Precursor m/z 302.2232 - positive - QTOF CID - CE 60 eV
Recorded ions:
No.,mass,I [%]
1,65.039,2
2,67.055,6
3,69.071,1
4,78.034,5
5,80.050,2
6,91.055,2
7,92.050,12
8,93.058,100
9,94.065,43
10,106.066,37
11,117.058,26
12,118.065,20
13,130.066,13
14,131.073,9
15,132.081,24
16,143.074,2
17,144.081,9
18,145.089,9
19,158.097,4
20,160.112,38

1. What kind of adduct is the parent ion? [M+H]+
2. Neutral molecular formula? C18H27N3O
3. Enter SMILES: CN(CC1CCC1)C(=O)NC(c1ccccn1)C1CCCC1
4. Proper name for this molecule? 3-(cyclobutylmethyl)-1-[cyclopentyl(pyridin-2-yl)methyl]-3-methylurea
